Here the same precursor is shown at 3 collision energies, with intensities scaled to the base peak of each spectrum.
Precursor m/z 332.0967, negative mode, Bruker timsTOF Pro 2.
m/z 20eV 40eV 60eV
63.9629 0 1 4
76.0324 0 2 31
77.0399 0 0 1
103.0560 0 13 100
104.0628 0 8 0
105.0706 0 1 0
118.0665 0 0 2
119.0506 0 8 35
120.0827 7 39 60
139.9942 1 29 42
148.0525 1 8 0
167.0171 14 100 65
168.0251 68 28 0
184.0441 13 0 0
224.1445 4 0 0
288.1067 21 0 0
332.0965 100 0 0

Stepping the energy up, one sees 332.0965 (C17H18NO4S-) lose its lead to 103.0560 (C8H7-).
Adduct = [M-H]-
Fragments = 288.1067 C16H18NO2S-, 184.0441 C8H10NO2S-, 168.0251 C8H8O2S-, 167.0171 C8H7O2S-, 139.9942 C6H4O2S-, 120.0827 C8H10N-, 119.0506 C8H7O-, 103.0560 C8H7-
Formula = C17H19NO4S
Smiles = Cc1cccc(N(C)S(=O)(=O)c2ccc(CCC(=O)O)cc2)c1
